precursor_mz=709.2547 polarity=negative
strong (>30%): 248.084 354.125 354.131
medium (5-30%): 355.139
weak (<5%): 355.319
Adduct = [2M-H]-
Neutral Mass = 355.1321
Formula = C22H17N3O2
Fragments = 354.125 C22H16N3O2-, 248.084 C15H10N3O-
Smiles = O=C(NCc1ccc(O)cc1)c1cc(-c2ccncc2)nc2ccccc12
Name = N-[(4-hydroxyphenyl)methyl]-2-(pyridin-4-yl)quinoline-4-carboxamide
Instrument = Bruker timsTOF Pro 2
Collision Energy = 20 eV
Ccs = 253.9
